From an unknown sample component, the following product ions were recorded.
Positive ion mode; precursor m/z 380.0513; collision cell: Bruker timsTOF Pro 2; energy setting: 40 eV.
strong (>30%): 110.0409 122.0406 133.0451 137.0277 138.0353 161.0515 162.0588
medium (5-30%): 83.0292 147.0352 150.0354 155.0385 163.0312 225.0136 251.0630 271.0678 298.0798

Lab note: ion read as [M+H]+, so M = 380.0513 - 1.0073 = 379.0440 Da.
Of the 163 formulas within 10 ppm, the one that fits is C16H11F2N3O4S (+0.5 ppm, RDBE 12).
Explaining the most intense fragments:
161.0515 C9H6FN2+, loss of C7H6FNO4S
138.0353 C7H5FNO+, loss of C9H7FN2O3S
122.0406 C7H5FN+, loss of C9H7FN2O4S
Assign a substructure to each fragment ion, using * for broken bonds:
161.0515 *c1cnn(-c2ccccc2F)c1
138.0353 *Nc1ccc(F)cc1C(*)=O
It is 5-fluoro-2-[1-(2-fluorophenyl)-1H-pyrazole-4-sulfonamido]benzoic acid, C16H11F2N3O4S; SMILES string O=C(O)c1cc(F)ccc1NS(=O)(=O)c1cnn(-c2ccccc2F)c1.
Alternative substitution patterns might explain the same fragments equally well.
